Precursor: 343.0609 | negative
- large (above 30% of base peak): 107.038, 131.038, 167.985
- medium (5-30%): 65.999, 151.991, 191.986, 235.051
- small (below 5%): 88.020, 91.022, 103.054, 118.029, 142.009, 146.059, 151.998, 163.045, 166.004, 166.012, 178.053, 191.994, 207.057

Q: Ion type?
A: [M-H]-
Q: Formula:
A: C16H13ClN4O3
Q: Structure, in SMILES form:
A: COc1cccc(-n2cc(C(=O)Nc3cccc(Cl)c3O)nn2)c1
Q: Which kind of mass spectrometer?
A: Bruker timsTOF Pro 2
Q: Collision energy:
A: 60 eV
Q: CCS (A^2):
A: 185.6
